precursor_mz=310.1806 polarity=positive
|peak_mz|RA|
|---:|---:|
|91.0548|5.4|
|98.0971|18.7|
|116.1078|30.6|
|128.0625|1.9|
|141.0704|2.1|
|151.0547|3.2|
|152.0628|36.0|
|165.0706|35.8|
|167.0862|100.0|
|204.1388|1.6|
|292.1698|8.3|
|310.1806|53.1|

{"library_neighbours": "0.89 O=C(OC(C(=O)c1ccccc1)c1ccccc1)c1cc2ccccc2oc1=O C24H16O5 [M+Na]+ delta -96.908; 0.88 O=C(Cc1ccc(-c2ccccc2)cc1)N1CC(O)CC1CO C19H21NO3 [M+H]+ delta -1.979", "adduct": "[M+H]+", "formula": "C20H23NO2", "precursor_ion": "C20H24NO2+", "groups": "amide; alcohol; benzene ring", "name": "1-(4-hydroxyazepan-1-yl)-2,2-diphenylethan-1-one", "smiles": "O=C(C(c1ccccc1)c1ccccc1)N1CCCC(O)CC1", "instrument": "Bruker timsTOF Pro 2", "collision_energy": "20/40/60 eV combined", "ccs": "173.1"}
